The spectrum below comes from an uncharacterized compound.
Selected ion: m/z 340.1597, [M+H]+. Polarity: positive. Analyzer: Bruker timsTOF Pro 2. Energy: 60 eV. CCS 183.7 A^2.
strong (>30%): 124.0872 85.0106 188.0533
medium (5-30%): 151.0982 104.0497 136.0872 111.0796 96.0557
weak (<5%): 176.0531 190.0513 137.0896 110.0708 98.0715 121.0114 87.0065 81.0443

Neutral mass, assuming [M+H]+: 340.1597 - 1.0073 = 339.1524 Da.
Accurate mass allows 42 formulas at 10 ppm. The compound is C18H21N5S (+1.9 ppm, 11 rings plus double bonds).
Fragment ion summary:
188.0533 C11H10NS+, loss of C7H12N4
176.0531 C10H10NS+, loss of C8H12N4
151.0982 C7H11N4+, loss of C11H11NS
136.0872 C7H10N3+, loss of C11H12N2S
124.0872 C6H10N3+, loss of C12H12N2S
111.0796 C5H9N3+, loss of C13H13N2S
110.0708 C5H8N3+, loss of C13H14N2S
98.0715 C4H8N3+, loss of C14H14N2S
96.0557 C4H6N3+, loss of C14H16N2S
Identified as 5-({3-ethyl-5H,6H,7H,8H-[1,2,4]triazolo[4,3-a]pyrazin-7-yl}methyl)-4-methyl-2-phenyl-1,3-thiazole (C18H21N5S); SMILES: CCc1nnc2n1CCN(Cc1sc(-c3ccccc3)nc1C)C2
